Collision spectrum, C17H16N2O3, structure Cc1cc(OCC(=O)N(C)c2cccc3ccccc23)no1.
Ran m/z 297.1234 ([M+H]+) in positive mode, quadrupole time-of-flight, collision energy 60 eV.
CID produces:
91.055 (I=31)
115.055 (I=901)
127.055 (I=99) [C10H7+]
128.063 (I=186) [C10H8+]
129.070 (I=93) [C10H9+]
139.055 (I=46) [C11H7+]
141.071 (I=999) [C11H9+]
154.066 (I=299) [C11H8N+]
168.082 (I=88) [C12H10N+]
